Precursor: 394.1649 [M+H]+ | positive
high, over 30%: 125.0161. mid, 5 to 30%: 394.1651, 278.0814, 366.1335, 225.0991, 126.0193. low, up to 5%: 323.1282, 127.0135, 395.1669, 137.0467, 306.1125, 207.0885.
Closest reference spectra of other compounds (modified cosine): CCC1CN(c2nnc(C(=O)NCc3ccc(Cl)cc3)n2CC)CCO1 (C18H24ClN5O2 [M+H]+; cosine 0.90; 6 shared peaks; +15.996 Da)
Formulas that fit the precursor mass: C18H24ClN5O3 (+2.2 ppm), C16H23ClF3N5O (+8.4 ppm), C17H29FNO4PS (+9.5 ppm), C10H23ClF3N9O2 (-9.9 ppm); 110 CHNOPSFCl formulas within 10 ppm
Formula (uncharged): C18H24ClN5O3
Fragment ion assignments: 366.1335 C16H21ClN5O3+, 225.0991 C9H13N4O3+, 125.0161 C7H6Cl+
Annotated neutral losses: C2H4 (ethylene) to 366.1335
Enter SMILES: CCn1c(C(=O)NCc2ccc(Cl)cc2)nnc1N(C)CC1COCCO1
Which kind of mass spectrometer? Bruker timsTOF Pro 2
Collision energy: 40 eV
Collision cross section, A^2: 201.8
